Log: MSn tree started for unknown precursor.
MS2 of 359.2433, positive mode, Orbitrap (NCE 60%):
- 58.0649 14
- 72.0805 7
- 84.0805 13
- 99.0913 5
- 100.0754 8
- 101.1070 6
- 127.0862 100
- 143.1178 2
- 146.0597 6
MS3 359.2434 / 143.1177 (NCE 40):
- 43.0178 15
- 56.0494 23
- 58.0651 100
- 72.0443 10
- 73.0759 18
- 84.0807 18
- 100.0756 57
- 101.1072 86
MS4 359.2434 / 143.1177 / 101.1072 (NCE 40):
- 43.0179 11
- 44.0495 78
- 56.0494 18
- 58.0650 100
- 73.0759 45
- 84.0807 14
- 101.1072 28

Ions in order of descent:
C20H31N4O2+, minus C13H16N2O gives C7H15N2O+, minus C2H2O gives C5H13N2+
1. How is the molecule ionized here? [M+H]+
2. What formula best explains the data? C20H30N4O2
3. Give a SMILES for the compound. CC(=O)N1CCCN(C(=O)NCC(c2ccccc2)N2CCCC2)CC1
